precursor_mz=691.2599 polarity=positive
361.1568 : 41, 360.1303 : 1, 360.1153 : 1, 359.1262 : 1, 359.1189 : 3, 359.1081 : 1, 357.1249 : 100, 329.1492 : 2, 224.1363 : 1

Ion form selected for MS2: [2M+Na]+
exact_mass_neutral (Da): 334.1351
What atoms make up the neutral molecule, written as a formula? C17H22N2O3S
Instrument: Bruker timsTOF Pro 2
Collision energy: stepped 20/40/60 eV
CCS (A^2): 261.9
